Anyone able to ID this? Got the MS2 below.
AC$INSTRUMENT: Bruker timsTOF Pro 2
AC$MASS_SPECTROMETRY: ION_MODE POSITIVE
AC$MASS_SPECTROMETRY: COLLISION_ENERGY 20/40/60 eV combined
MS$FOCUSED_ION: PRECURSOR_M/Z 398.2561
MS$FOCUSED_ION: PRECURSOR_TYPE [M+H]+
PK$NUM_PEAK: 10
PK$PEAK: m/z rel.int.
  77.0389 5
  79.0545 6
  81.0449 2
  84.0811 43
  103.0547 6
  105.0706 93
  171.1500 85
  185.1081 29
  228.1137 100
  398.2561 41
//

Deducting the [M+H]+ adduct from the precursor gives 398.2561 - 1.0073 = 397.2488 Da.
The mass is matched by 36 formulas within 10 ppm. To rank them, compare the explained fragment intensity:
C22H31N5O2 +2.6 ppm, 100%
C17H29F2N9 -6.5 ppm, 77%
C20H30F3N5 +8.8 ppm, 77%
C19H32FN5O3 -0.2 ppm, 65%
C20H36N3O3P -1.5 ppm, 65%
C17H29F2N9 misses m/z 171.1500; C22H31N5O2 gets it as C9H19N2O+.
Fragments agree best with C22H31N5O2, which has 10 rings plus double bonds and a +2.6 ppm error.
Going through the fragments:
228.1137 C13H14N3O+, loss of C9H18N2O
185.1081 C12H13N2+, loss of C10H19N3O2
171.1500 C9H19N2O+, loss of C13H13N3O
105.0706 C8H9+, loss of C14H23N5O2
84.0811 C5H10N+, loss of C17H22N4O2
So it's O=C(NCc1nccn1CCc1ccccc1)N1CCCC1CN1CCOCC1, which fits C22H31N5O2.
